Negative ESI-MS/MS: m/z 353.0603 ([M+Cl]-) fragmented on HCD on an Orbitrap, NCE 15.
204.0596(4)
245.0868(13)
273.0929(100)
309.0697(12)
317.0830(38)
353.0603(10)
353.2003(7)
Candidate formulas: C11H23ClO6S (+1.6 ppm), C11H8F2N10 (+2.4 ppm), C12H19ClN4O2S (-2.6 ppm), C13H20ClN2O3P (+2.8 ppm), C13H14N6O2S (+3.2 ppm); 34 CHNOPSFCl formulas within 5 ppm
Deduce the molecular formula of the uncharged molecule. C13H14N6O2S
MS2 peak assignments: 317.0830 C13H13N6O2S-, 273.0929 C12H13N6S-, 204.0596 C10H10N3S-
Annotated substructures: carboxylic acid, thiophene, pyrimidine
Translate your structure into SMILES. CCc1cc2c(NCCn3cc(C(=O)O)nn3)ncnc2s1
